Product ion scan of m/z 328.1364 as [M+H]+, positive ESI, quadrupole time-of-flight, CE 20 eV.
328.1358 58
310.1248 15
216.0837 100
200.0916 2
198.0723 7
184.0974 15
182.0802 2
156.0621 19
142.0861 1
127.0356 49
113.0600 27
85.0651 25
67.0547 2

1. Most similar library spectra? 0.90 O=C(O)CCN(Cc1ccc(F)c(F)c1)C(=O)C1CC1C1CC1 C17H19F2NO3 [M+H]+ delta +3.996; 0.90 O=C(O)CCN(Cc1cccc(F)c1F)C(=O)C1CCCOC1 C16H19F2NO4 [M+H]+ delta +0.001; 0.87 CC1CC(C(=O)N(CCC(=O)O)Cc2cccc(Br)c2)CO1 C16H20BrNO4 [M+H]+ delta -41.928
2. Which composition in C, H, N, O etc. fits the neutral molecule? C16H19F2NO4
3. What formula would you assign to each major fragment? 216.0837 C10H12F2NO2+, 156.0621 C8H8F2N+, 127.0356 C7H5F2+, 113.0600 C6H9O2+, 85.0651 C5H9O+
4. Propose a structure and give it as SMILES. O=C(O)CCN(Cc1ccc(F)c(F)c1)C(=O)C1CCCOC1
